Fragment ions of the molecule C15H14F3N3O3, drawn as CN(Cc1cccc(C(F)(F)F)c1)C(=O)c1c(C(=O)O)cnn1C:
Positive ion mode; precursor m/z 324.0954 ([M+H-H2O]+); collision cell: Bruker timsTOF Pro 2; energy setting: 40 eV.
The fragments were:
TALL (> 30 %): [159.0420 [C8H6F3+]]
MEDIUM (5–30 %): [109.0453 [C7H6F+]]
